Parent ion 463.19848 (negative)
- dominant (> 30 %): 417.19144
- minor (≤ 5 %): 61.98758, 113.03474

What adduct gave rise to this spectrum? [M+HCOO]-. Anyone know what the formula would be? C24H26N4O3. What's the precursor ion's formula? C25H27N4O5-. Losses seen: CH2O2 (formic acid from the adduct) to 417.19144. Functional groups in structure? amide, methoxy, benzene ring, indole. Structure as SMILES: COc1ccc2c(c1)cc(C(=O)NC(C)C(=O)NCCc1c[nH]c3ccccc13)n2C. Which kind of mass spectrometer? Orbitrap ID-X. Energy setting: 15% (normalized).
